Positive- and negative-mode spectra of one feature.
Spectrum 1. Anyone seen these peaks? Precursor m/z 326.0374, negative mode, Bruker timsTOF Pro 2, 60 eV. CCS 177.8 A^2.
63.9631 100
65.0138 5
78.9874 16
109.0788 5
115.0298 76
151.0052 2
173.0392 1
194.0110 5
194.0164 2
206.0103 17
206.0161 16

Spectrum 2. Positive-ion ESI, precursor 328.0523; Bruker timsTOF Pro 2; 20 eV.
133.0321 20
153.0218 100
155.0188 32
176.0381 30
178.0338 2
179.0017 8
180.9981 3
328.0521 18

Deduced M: 327.0447 from 326.0374 as [M-H]-; 327.0450 from 328.0523 as [M+H]+.
FORMULA	C13H14ClN3O3S
FRAGMENTS	from the [M+H]+ precursor, 179.0017 C8H4ClN2O+; 153.0218 C7H6ClN2+; 133.0321 C5H9O2S+
SMILES	O=S1(=O)CCC(CNc2nc(-c3cccc(Cl)c3)no2)C1
